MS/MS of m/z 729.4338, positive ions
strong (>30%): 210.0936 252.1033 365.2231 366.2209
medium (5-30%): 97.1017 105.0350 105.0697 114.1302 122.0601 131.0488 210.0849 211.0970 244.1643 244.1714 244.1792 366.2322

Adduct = [2M+H]+
Formula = C23H28N2O2
Smiles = O=C(CC(NC(=O)c1ccccc1)c1ccccc1)NC1CCCCCC1
Instrument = Bruker timsTOF Pro 2
Collision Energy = 20/40/60 eV combined
